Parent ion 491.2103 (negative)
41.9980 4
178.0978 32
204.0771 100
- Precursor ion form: [M-H]-
- Candidate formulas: C27H29FN4O4 (+0.6 ppm), C24H42Cl2N2S2 (+1.9 ppm), C28H25FN8 (-2.1 ppm), C24H35F3O5S (+3.8 ppm), C17H37ClN4O10 (-4.6 ppm); 132 CHNOPSFCl formulas within 5 ppm
- Predicted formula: C27H29FN4O4
- Top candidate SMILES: COc1cc2c(cc1OC)C(c1ccc(F)cc1)N(C(=O)NC(C)C(=O)NCc1ccccn1)CC2
- MS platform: Orbitrap ID-X
- Energy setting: NCE 30%
